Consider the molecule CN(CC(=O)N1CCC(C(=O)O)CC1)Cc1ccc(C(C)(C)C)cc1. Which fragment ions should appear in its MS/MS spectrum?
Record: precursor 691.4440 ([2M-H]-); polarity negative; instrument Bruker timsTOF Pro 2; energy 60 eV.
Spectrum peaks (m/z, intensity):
128.0720 316
147.1179 32
345.2188 999
CCS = 270.8
